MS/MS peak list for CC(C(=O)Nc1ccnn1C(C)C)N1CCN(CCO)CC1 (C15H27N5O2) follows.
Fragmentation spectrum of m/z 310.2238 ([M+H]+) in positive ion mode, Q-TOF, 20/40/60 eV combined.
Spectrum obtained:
#mass/charge  Height
70.0653  2.1
84.0813  26.5
97.0769  9.9
100.0763  32.0
111.0921  5.1
112.1000  12.2
126.1036  7.0
128.0957  10.1
157.1345  100.0
310.2244  66.4
